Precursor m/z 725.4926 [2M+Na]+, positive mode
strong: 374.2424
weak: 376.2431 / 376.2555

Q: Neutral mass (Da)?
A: 351.2522
Q: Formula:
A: C19H33N3O3
Q: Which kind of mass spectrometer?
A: Bruker timsTOF Pro 2
Q: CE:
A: 20 eV
Q: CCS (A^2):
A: 276.1
